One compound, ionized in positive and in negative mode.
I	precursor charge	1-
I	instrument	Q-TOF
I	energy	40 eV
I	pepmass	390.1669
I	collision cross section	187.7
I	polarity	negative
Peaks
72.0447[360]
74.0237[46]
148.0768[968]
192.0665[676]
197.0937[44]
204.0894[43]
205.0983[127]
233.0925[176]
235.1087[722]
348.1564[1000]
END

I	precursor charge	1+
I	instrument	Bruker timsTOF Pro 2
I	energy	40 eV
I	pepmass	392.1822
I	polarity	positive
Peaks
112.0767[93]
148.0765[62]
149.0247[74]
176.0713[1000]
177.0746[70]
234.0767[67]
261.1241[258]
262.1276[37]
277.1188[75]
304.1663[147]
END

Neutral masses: 391.1742 from 390.1669 as [M-H]-; 391.1749 from 392.1822 as [M+H]+.
Molecular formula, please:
C19H25N3O6
Assigned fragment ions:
from the [M+H]+ precursor, 304.1663 C16H22N3O3+; 277.1188 C14H17N2O4+; 261.1241 C14H17N2O3+; 176.0713 C10H10NO2+; 112.0767 C6H10NO+
Canonical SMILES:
CC(=O)N(CC(=O)O)CC1CN(C(=O)c2cccc(C(=O)N(C)C)c2)CCO1
